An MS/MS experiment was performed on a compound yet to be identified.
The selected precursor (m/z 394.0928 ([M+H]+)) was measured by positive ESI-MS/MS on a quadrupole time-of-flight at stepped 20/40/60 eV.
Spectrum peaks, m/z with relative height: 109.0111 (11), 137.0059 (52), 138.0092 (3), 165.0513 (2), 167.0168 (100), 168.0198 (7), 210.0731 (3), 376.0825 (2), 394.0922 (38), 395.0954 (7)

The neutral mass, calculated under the [M+H]+ assumption, is 394.0928 - 1.0073 = 393.0855 Da.
Accurate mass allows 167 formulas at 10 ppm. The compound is C19H17F2NO4S (+2.3 ppm, 11 rings plus double bonds).
So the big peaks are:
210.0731 C11H10F2NO+, loss of C8H8O3S
137.0059 C7H5OS+, loss of C12H13F2NO3
109.0111 C6H5S+, loss of C13H13F2NO4
Spectrum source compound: O=C(c1cc2c(s1)CCOC2)N1CC(C(=O)O)C(c2ccc(F)cc2F)C1, C19H17F2NO4S.
